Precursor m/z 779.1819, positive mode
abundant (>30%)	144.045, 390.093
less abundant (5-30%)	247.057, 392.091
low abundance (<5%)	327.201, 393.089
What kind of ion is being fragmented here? [2M+H]+. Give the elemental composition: C18H19N3O3S2. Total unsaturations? 11. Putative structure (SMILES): Cc1ccc(S(=O)(=O)N2CCN(C(=O)c3c[nH]c4ccccc34)CC2)s1. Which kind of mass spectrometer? Bruker timsTOF Pro 2. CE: 20/40/60 eV combined. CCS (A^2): 274.2.
